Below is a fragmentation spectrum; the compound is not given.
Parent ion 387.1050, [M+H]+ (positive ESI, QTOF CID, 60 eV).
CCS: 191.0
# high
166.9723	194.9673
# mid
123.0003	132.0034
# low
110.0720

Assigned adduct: [M+H]+. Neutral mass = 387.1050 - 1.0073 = 386.0977 Da.
Formula: C19H19ClN4OS, +2.4 ppm, RDBE 12 (one of 178 candidates at 10 ppm).
Peak-by-peak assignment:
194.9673 C9H4ClOS+, loss of C10H16N4
166.9723 C8H4ClS+, loss of C11H16N4O
132.0034 C8H4S+, loss of C11H16ClN4O
110.0720 C5H8N3+, loss of C14H12ClNOS
Portions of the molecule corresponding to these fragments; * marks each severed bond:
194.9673 *C(=O)c1sc2ccccc2c1Cl
166.9723 *c1sc2ccccc2c1Cl
132.0034 *c1sc2ccccc2c1*
110.0720 *N(C)c1cccnn1
The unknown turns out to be N-[1-(3-chloro-1-benzothiophene-2-carbonyl)piperidin-4-yl]-N-methylpyridazin-3-amine; its formula is C19H19ClN4OS and its SMILES is c12ccccc1sc(C(=O)N1CCC(N(C)c3cccnn3)CC1)c2Cl.
Heads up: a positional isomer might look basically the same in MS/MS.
